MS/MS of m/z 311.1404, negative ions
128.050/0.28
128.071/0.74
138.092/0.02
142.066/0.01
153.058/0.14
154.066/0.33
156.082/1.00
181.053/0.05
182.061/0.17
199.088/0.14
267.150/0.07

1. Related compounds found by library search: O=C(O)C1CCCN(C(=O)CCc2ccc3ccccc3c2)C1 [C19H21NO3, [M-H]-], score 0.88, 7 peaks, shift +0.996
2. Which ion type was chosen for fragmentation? [M-H]-
3. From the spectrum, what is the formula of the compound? C18H20N2O3
4. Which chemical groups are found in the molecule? carboxylic acid, amide, benzene ring, pyridine, pyrrolidine
5. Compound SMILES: CC1CN(C(=O)CCc2ccnc3ccccc23)CC1C(=O)O
6. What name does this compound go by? rac-(3R,4R)-4-methyl-1-[3-(quinolin-4-yl)propanoyl]pyrrolidine-3-carboxylic acid
7. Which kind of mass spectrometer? Bruker timsTOF Pro 2
8. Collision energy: 40 eV
9. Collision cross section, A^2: 178.7
